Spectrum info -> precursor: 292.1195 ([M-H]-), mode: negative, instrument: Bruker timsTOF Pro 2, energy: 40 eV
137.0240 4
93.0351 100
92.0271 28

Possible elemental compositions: C15H19NO5 (+1.5 ppm), C10H20ClN5O3 (+4.5 ppm), C9H20N5O4P (+5.1 ppm), C13H24FNOS2 (-5.3 ppm), C14H20N3O2P (-8.7 ppm); 22 CHNOPSFCl formulas within 10 ppm
What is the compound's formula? C15H19NO5
What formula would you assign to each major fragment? 137.0240 C7H5O3-; 93.0351 C6H5O-; 92.0271 C6H4O-
Which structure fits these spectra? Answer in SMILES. O=C(O)c1ccc(OCCNC(=O)C2CCOCC2)cc1
